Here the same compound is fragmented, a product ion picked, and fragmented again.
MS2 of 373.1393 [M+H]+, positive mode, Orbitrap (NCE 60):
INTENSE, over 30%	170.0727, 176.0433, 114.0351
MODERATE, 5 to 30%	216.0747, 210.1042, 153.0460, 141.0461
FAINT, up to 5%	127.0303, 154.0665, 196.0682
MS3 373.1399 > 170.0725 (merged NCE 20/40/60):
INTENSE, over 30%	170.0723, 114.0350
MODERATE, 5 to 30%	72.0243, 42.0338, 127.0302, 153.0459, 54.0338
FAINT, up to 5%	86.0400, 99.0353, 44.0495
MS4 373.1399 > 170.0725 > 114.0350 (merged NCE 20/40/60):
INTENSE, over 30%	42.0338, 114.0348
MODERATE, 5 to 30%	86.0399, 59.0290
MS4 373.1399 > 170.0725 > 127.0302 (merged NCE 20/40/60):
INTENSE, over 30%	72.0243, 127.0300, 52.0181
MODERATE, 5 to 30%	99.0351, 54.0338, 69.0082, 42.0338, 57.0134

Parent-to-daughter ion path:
C15H17F4N6O+ -(C8H8F3N3)-> C7H9FN3O+ -(C2H4N2)-> C5H5FNO+
C15H17F4N6O+ -(C8H8F3N3)-> C7H9FN3O+ -(C2H5N)-> C5H4FN2O+
1. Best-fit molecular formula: C15H16F4N6O
2. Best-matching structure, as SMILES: Cc1nc(N(C)CC2CN(c3cc(C(F)(F)F)ncn3)C2)[nH]c(=O)c1F
